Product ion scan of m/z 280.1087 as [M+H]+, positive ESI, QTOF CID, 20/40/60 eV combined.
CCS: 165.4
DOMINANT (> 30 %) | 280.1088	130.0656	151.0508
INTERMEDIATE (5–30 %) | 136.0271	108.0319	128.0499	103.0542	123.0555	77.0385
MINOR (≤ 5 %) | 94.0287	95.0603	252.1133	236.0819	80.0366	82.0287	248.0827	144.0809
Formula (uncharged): C16H13N3O2. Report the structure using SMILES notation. COc1ccncc1NC(=O)c1ccc2ccccc2n1.
